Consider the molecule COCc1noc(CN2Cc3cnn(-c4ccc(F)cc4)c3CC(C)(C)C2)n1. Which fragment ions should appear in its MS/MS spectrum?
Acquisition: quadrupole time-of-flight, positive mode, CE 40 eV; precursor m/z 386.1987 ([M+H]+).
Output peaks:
Strong, 30-100% | 229.1141
Medium, 5-30% | 189.0827	201.0830	214.0903	243.1296	272.1563
Weak, 0-5% | 162.0719	202.0991
